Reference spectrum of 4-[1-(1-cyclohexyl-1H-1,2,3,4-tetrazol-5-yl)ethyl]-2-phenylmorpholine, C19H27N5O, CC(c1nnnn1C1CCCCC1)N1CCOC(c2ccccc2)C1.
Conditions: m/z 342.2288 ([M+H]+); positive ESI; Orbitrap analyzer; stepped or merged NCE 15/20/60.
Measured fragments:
          mz    Rel. Int.
-------------------------
      42.034         0.04
      70.065         0.20
      91.054         0.06
     105.070         0.07
     117.070         0.07
     118.065         0.04
     129.070         0.03
     146.096         0.15
     190.123         1.00
